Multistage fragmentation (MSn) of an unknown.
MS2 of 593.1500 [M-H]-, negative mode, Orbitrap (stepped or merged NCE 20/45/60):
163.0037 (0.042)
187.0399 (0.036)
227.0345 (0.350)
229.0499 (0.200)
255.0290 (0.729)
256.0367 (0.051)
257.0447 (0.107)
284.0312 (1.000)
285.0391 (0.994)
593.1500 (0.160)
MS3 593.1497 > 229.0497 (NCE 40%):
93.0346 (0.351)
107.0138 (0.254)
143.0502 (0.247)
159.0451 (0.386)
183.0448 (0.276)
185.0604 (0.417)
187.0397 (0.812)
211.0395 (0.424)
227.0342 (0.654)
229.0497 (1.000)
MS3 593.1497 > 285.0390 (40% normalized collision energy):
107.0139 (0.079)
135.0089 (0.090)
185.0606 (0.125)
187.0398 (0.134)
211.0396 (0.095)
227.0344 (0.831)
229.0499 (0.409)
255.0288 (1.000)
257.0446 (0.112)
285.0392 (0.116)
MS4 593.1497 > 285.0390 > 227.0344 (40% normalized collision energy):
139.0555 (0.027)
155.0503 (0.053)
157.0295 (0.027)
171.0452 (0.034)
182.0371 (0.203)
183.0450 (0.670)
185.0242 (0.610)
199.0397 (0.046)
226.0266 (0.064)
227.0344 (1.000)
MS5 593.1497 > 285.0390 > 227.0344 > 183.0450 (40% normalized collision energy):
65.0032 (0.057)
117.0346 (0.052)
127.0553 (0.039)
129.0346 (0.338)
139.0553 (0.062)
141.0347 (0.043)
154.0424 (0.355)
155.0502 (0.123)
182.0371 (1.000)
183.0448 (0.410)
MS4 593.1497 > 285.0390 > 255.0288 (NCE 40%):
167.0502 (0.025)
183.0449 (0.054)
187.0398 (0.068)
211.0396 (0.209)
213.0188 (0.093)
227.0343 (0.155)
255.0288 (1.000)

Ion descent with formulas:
C27H29O15- -(C12H20O9)-> C15H9O6- -(C2H2O2)-> C13H7O4- -(CO2)-> C12H7O2-
C27H29O15- -(C12H20O9)-> C15H9O6- -(CH2O)-> C14H7O5-
FORMULA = C27H30O15
CLASS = Phenylpropanoids and polyketides > Flavonoids > Flavonoid glycosides
NP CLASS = Shikimates and Phenylpropanoids > Flavonoids > Flavonols
SMILES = CC1OC(OC2C(O)C(CO)OC(Oc3c(-c4ccc(O)cc4)oc4cc(O)cc(O)c4c3=O)C2O)C(O)C(O)C1O
NAME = 3''-O-L-Rhamnopyranosylastragalin
